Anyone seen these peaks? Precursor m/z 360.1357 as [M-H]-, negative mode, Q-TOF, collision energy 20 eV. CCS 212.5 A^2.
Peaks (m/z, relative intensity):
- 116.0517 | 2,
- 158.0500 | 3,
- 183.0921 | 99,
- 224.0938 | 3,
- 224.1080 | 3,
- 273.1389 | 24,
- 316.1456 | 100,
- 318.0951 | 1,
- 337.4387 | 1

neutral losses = CO2 (carbon dioxide) to 316.1456
formula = C21H19N3O3
smiles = O=C(NC(C(=O)O)c1ccccc1)c1nn(-c2ccccc2)c2c1CCC2
name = 2-phenyl-2-({1-phenyl-1H,4H,5H,6H-cyclopenta[c]pyrazol-3-yl}formamido)acetic acid
